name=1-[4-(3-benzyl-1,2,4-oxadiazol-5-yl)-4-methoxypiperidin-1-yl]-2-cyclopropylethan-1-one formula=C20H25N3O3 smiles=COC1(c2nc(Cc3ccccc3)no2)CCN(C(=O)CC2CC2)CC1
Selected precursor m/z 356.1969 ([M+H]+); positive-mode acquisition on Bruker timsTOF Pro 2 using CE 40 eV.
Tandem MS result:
[82.066:208] C5H8N+
[85.066:97] C5H9O+
[91.055:1000] C7H7+
[110.061:420] C6H8NO+
[112.076:102] C6H10NO+
[117.058:85]
[140.071:341] C7H10NO2+
[168.081:84]
[185.108:147] C12H13N2+
[195.092:110] C13H11N2+
[213.103:532] C13H13N2O+
[242.129:449] C14H16N3O+
Ion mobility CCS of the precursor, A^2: 186.3
